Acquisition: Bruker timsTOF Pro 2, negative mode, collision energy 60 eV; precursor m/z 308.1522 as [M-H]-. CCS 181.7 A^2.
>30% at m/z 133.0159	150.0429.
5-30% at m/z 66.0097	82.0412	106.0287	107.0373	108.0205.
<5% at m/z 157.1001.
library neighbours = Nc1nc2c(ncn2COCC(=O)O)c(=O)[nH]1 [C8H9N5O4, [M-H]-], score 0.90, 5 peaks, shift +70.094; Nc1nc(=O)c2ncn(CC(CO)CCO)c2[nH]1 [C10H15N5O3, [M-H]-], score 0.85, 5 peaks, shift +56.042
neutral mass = 309.1590
formula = C17H19N5O
smiles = CC(C)c1ccc2c(c1)C(Nc1nc(=O)c3cn[nH]c3[nH]1)CC2
